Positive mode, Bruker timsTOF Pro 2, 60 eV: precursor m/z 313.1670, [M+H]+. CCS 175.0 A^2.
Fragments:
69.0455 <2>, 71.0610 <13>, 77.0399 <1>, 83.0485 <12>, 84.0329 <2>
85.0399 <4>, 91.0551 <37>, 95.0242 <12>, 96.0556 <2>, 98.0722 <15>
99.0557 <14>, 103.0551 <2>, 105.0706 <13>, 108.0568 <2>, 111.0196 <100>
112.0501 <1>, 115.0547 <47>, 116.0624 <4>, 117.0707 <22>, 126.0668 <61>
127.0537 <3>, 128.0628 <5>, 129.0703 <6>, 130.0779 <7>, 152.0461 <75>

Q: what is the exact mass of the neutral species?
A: 312.1586
Q: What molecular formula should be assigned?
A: C17H20N4O2
Q: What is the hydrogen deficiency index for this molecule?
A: 10
Q: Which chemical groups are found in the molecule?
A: methoxy, urea, benzene ring, pyrimidine
Q: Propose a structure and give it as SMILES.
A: N(C(=O)NCC1(c2ccccc2C)CC1)c1cncnc1OC
